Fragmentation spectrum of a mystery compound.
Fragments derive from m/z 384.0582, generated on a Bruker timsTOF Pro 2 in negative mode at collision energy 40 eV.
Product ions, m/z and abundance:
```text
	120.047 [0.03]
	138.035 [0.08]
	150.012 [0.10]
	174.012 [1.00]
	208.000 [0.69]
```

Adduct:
[M-H]-
Q: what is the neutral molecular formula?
C19H16ClN3O2S
SMILES:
Cc1sc(CNC(=O)c2ccc(C(N)=O)cc2)nc1-c1ccc(Cl)cc1
